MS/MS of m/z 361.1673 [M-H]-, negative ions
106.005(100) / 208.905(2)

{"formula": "C21H22N4O2", "fragments": "106.005 C4N3O-", "smiles": "N#Cc1nc(Cc2cccc3ccccc23)oc1NCCN1CCOCC1", "name": "5-{[2-(morpholin-4-yl)ethyl]amino}-2-[(naphthalen-1-yl)methyl]-1,3-oxazole-4-carbonitrile", "instrument": "Bruker timsTOF Pro 2", "collision_energy": "40 eV", "ccs": "201.3"}
